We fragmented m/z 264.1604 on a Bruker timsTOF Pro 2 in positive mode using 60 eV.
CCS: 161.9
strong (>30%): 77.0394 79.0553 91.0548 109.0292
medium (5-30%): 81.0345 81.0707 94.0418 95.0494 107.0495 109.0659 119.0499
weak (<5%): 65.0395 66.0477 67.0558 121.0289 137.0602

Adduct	[M+H]+
Fragments	109.0292 C6H5O2+, 91.0548 C7H7+, 81.0345 C5H5O+, 79.0553 C6H7+, 77.0394 C6H5+
Formula	C15H21NO3
Rdbe	6
Groups	amide, morpholine, furan
Smiles	C1CC1C1CN(C(=O)c2occc2C(C)C)CCO1
